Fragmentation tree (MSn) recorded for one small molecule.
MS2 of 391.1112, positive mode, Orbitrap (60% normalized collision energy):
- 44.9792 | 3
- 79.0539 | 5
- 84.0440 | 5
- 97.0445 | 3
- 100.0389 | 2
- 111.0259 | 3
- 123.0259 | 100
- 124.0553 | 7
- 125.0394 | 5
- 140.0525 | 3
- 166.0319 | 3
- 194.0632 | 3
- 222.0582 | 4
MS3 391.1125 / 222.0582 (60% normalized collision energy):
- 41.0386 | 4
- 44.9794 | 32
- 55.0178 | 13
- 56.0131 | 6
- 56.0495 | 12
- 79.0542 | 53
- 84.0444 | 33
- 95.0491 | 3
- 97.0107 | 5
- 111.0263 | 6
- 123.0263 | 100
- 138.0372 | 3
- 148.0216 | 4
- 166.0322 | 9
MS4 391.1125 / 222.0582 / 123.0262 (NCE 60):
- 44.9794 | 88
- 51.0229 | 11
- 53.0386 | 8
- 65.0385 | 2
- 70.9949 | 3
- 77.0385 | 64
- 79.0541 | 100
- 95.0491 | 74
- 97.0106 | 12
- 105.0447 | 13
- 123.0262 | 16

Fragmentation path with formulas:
C19H20FN2O4S+, minus C8H8FNO2 gives C11H12NO2S+, minus C4H5NO2 gives C7H7S+
1. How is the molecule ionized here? [M+H]+
2. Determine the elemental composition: C19H19FN2O4S
3. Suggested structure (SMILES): c1ccc(C(NC(=O)CCC(=O)N2CCc3sccc3C2)C(=O)O)c(F)c1
